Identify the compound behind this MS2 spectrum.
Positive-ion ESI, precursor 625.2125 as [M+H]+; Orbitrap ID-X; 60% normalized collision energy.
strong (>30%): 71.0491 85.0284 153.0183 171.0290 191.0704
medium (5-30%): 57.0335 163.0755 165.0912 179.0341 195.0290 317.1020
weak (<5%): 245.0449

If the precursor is [M+H]+, then M = 625.2125 - 1.0073 = 624.2052 Da.
We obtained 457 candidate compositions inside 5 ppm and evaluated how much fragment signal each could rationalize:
C28H38Cl2N6O4S 0.0 ppm, 100%
C23H29FN10O10 0.0 ppm, 100%
C23H34F6N4O7S 0.0 ppm, 100%
C27H38F2O12S 0.0 ppm, 100%
C29H36O15 -0.3 ppm, 100%
Coverage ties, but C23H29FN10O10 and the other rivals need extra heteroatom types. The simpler C29H36O15 is right (-0.3 ppm; RDBE 12).
My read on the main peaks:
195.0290 C9H7O5+, loss of C20H30O10
191.0704 C11H11O3+, loss of C18H26O12
179.0341 C9H7O4+, loss of C20H30O11
171.0290 C7H7O5+, loss of C22H30O10
163.0755 C10H11O2+, loss of C19H26O13
153.0183 C7H5O4+, loss of C22H32O11
85.0284 C4H5O2+, loss of C25H32O13
71.0491 C4H7O+, loss of C25H30O14
57.0335 C3H5O+, loss of C26H32O14
The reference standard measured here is Methyl hesperidin, C29H36O15, COc1ccc(C2CC(=O)c3c(O)cc(OC4OC(COC5OC(C)C(O)C(O)C5O)C(O)C(O)C4O)cc3O2)cc1OC.
Alternative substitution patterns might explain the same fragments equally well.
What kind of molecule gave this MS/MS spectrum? Phenylpropanoids and polyketides / Flavonoids
